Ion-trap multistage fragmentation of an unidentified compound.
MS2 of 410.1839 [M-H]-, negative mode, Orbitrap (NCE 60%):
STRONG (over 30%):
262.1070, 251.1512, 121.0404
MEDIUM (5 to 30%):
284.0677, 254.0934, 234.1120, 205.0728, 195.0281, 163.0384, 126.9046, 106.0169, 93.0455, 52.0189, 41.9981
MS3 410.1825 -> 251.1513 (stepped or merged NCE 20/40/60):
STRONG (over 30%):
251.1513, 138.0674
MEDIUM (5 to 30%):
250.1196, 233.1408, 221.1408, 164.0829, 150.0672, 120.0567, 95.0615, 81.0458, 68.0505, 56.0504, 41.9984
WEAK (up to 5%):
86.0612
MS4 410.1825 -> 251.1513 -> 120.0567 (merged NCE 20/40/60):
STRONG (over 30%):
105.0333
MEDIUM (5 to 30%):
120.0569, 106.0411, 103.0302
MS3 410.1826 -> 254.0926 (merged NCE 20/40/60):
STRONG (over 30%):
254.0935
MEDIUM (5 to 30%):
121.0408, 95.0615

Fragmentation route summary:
C21H24N5O4- -(C7H12N2O2)-> C14H12N3O2-
{"formula": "C21H25N5O4", "smiles": "Cc1ccc(-n2c(=O)[nH]c3c(C(=O)NCCN4CCOCC4)cn(C)c3c2=O)cc1"}
